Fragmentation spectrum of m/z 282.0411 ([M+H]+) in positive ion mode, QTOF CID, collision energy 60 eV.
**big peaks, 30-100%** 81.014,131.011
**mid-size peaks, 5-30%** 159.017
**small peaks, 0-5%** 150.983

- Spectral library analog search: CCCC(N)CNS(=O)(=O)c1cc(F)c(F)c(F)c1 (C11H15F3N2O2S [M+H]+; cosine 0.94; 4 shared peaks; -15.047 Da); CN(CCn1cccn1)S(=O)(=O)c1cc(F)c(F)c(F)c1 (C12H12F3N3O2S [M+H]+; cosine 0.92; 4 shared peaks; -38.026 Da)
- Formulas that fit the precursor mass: C8H4F5N5O (+0.8 ppm), C10H10F3NO3S (+1.7 ppm), C12H11NO5S (-7.0 ppm); 42 CHNOPSFCl formulas within 10 ppm
- What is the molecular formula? C10H10F3NO3S
- Give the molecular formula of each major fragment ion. 131.011 C6H2F3+
- Annotation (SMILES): C(O)C1CN(S(=O)(=O)c2cc(F)c(F)c(F)c2)C1
